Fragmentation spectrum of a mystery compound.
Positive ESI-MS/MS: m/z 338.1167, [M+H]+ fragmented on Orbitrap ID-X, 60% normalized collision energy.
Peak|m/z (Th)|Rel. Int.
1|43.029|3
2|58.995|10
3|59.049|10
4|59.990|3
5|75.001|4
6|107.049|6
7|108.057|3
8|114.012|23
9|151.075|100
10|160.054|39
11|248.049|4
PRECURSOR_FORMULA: C15H20N3O4S+
Assign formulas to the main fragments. 160.054 C5H10N3OS+; 151.075 C9H11O2+; 114.012 C3H4N3S+; 107.049 C7H7O+; 59.049 C3H7O+
Which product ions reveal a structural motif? 107.049 = hydroxybenzyl
Neutral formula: C15H19N3O4S
What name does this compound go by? 2-(3,4-dimethoxyphenyl)-N-[5-(ethoxymethyl)-1,3,4-thiadiazol-2-yl]acetamide
SMILES: CCOCc1nnc(NC(=O)Cc2ccc(OC)c(OC)c2)s1
